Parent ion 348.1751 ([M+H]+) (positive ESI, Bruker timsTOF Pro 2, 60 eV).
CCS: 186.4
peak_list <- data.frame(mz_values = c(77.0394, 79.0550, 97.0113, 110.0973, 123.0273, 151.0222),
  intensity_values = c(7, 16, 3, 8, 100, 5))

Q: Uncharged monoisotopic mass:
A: 347.1667
Q: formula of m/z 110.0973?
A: C7H12N+
Q: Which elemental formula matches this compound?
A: C18H25N3O2S
Q: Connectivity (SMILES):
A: NC(=O)C1CCCN1C1CCN(C(=O)c2sccc2C2CC2)CC1
